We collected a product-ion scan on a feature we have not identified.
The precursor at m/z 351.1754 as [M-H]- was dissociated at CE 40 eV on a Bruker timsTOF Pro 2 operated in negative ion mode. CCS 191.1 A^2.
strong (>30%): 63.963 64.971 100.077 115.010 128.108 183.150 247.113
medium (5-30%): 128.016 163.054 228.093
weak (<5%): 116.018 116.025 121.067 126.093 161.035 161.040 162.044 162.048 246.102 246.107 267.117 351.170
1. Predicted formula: C18H28N2O3S
2. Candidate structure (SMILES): Cc1ccccc1CS(=O)(=O)NC1CCN(C(=O)CC(C)C)CC1
3. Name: N-[1-(3-methylbutanoyl)piperidin-4-yl]-1-(2-methylphenyl)methanesulfonamide
